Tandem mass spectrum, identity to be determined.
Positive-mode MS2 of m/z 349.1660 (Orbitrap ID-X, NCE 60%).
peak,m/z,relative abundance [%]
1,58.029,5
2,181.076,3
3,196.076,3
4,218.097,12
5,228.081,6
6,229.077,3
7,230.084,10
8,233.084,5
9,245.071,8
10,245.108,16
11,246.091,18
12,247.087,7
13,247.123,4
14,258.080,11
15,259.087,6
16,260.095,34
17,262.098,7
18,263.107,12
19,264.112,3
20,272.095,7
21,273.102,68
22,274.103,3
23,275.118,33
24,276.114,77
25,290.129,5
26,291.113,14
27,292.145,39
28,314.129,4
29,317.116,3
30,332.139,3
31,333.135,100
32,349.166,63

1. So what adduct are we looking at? [M+H]+
2. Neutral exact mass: 348.1586
3. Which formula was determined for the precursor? C20H21N4O2+
4. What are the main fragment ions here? 333.135 C19H17N4O2+; 292.145 C18H18N3O+; 276.114 C17H14N3O+; 273.102 C18H13N2O+; 260.095 C17H12N2O+
5. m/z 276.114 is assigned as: C17H14N3O+
6. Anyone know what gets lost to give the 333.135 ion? CH4
7. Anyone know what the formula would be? C20H20N4O2
8. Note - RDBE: 13
9. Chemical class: Organoheterocyclic compounds > Pyridines and derivatives > Bipyridines and oligopyridines
10. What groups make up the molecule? amide; phenol; aniline nitrogen; benzene ring; pyridine
11. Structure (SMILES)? CCc1c(-c2ccc(C(=O)NC)nc2)cnc(N)c1-c1ccc(O)cc1
